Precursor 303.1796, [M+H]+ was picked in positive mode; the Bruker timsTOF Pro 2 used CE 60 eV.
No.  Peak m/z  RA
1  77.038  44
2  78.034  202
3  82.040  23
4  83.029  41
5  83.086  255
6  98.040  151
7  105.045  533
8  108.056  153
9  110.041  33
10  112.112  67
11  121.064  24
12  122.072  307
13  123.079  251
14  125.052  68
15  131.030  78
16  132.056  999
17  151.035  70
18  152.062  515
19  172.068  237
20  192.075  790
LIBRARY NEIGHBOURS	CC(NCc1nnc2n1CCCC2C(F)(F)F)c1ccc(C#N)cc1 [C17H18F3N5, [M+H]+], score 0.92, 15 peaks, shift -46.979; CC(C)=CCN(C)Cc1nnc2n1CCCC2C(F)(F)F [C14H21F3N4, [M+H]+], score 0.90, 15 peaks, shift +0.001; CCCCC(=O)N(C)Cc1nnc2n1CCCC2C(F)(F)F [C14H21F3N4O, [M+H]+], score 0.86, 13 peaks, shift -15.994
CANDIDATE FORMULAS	C14H21F3N4 (+1.6 ppm), C12H18N10 (+2.4 ppm), C16H22N4O2 (-6.5 ppm), C8H24ClFN8O (-7.4 ppm); 19 CHNOPSFCl formulas within 10 ppm
FORMULA	C14H21F3N4
FRAGMENTS	192.075 C7H9F3N3+; 172.068 C7H8F2N3+; 152.062 C7H7FN3+; 132.056 C7H6N3+; 123.079 C6H9N3+; 122.072 C6H8N3+; 105.045 C6H5N2+; 83.086 C6H11+
SMILES	FC(F)(F)C1CCCn2c(CNC3CCCCC3)nnc21
